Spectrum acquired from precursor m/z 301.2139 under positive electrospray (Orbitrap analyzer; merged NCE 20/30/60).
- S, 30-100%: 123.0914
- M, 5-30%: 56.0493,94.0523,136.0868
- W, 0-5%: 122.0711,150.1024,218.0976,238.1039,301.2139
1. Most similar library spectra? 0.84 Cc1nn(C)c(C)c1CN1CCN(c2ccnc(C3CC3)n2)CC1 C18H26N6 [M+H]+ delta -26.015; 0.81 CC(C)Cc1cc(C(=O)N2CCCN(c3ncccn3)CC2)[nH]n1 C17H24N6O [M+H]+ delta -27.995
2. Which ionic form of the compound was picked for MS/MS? [M+H]+
3. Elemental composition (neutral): C16H24N6
4. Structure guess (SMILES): Cc1nccc(N2CCN(Cc3c(C)nn(C)c3C)CC2)n1
